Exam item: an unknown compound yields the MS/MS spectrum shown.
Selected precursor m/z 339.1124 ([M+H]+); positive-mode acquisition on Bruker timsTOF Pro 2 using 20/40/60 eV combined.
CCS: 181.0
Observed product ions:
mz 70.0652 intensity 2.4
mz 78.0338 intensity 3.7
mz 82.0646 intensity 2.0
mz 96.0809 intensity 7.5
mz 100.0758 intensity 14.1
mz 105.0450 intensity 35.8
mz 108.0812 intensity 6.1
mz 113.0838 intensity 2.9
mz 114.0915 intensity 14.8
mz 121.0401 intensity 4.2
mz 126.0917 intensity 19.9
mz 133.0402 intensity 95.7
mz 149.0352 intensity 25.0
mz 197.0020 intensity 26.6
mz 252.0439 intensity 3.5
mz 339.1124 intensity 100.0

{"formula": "C14H18N4O4S", "groups": "alcohol, tertiary amine, sulfonamide, benzene ring, pyrrolidine, imidazole", "smiles": "[nH]1c(=O)[nH]c2ccc(S(=O)(=O)N3CC(N4CCC(O)C4)C3)cc12"}
